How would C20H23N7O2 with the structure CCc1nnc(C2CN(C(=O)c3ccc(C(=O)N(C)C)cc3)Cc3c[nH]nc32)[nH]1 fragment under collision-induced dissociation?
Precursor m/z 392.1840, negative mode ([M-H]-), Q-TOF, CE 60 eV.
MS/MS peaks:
**minor (up to 5%)** 103.042 [C7H5N-] / 171.066 [C9H7N4-] / 186.082
**intermediate (5 to 30%)** 91.029 [C5H3N2-] / 106.040 [C5H4N3-] / 120.058 [C6H6N3-] / 135.067 [C6H7N4-] / 161.083 [C8H9N4-] / 189.093 / 200.093 [C10H10N5-]
**dominant (over 30%)** 105.045 [C6H5N2-] / 188.094 [C9H10N5-]
Ion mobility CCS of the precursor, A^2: 208.2
